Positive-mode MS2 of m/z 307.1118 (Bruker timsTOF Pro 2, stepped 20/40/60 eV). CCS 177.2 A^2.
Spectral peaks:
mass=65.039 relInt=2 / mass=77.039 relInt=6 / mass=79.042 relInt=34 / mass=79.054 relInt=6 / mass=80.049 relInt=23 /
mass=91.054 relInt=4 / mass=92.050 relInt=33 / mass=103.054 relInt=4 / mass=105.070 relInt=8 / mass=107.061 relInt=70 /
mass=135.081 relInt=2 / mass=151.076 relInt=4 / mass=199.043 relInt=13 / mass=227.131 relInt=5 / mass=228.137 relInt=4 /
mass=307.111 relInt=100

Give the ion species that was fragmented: [M+H]+. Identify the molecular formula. C15H18N2O3S. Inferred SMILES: CCc1ccc(OC)c(S(=O)(=O)NCc2cccnc2)c1.
